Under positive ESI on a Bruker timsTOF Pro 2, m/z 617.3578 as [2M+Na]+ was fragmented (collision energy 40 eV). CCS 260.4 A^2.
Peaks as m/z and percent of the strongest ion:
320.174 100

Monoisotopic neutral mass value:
297.1841
Molecular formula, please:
C18H23N3O
Any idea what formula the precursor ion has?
C36H46N6NaO2+
